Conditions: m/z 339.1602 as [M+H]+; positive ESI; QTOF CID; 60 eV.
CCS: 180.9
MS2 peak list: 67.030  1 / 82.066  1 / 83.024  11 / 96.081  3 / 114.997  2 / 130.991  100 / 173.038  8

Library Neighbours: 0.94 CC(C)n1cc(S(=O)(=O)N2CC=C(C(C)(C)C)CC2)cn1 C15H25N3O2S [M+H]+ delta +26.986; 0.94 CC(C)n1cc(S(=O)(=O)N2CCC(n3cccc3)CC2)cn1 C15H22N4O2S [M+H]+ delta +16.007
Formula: C14H22N6O2S
Precursor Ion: C14H23N6O2S+
Fragments: 130.991 C3H3N2O2S+, 96.081 C6H10N+
Smiles: CC(C)n1cc(S(=O)(=O)N2CCCC(n3ccnn3)CC2)cn1
Name: 1-{[1-(propan-2-yl)-1H-pyrazol-4-yl]sulfonyl}-4-(1H-1,2,3-triazol-1-yl)azepane
